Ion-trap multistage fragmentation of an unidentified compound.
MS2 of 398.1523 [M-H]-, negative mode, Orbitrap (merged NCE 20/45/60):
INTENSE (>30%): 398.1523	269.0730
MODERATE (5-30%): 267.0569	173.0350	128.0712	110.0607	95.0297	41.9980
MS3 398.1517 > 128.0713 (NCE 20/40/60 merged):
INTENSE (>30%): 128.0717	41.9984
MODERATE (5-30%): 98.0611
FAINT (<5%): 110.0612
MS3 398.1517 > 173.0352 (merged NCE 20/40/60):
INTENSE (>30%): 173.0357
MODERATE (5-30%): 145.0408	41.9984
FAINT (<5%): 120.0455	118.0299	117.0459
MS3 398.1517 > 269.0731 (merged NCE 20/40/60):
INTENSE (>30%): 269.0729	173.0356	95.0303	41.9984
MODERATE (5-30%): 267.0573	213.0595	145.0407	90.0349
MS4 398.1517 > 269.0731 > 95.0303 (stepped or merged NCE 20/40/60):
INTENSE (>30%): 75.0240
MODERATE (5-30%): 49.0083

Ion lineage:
C21H21FN3O4- -(C15H11FN2O2)-> C6H10NO2-
C21H21FN3O4- -(C12H16FNO2)-> C9H5N2O2-
C21H21FN3O4- -(C6H11NO2)-> C15H10FN2O2- -(C9H6N2O2)-> C6H4F-
State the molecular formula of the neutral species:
C21H22FN3O4
SMILES:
NC(=O)C1(CNC(=O)c2cccc(NC(=O)c3ccc(F)cc3)c2)CCOCC1
